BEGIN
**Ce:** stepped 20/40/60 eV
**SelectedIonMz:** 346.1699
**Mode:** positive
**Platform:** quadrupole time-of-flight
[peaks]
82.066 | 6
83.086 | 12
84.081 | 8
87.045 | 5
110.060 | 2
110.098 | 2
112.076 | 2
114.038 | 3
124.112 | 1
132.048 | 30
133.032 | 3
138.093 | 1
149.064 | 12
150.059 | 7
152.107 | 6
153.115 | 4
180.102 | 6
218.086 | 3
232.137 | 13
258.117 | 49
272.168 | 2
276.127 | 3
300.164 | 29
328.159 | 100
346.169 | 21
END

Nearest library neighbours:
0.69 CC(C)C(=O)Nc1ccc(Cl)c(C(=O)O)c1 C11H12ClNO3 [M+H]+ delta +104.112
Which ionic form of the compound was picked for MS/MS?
[M+H]+
Neutral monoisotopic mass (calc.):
345.1610
Anyone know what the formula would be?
C16H27NO5S
Assigned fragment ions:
328.159 C16H26NO4S+; 300.164 C15H26NO3S+; 258.117 C12H20NO3S+; 232.137 C11H22NO2S+; 132.048 C5H10NOS+
What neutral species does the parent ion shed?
H2O (water) to 328.159, CH2O2 (formic acid (or H2O + CO)) to 300.164
Unsaturation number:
4
Q: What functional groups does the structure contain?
carboxylic acid; amide; sulfone; piperidine
Tentative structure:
CC(C)(C(=O)O)C(=O)N1CCC(S(=O)(=O)C2CCCCC2)CC1
